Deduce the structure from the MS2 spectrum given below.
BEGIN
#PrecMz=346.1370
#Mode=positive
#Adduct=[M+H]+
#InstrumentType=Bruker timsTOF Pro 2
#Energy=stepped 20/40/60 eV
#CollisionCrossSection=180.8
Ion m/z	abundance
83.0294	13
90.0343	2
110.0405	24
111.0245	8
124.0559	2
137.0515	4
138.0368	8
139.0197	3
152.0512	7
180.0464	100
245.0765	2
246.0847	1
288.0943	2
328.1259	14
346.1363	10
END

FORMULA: C18H17F2N3O2
GROUPS: amide; aniline nitrogen; benzene ring; aryl fluoride
SMILES: CC(=O)Nc1ccc(F)c(C(=O)Nc2ccc(F)cc2NC2CC2)c1
NAME: N-[2-(cyclopropylamino)-4-fluorophenyl]-5-acetamido-2-fluorobenzamide
